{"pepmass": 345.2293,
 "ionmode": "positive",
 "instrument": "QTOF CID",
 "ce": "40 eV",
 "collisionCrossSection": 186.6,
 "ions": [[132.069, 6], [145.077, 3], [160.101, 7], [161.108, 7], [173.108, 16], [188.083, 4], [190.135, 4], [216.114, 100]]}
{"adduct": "[M+H]+", "formula": "C19H28N4O2", "smiles": "C(=O)(NCCc1nc2ccccc2n1CC)NC(CC)C1CCCO1"}
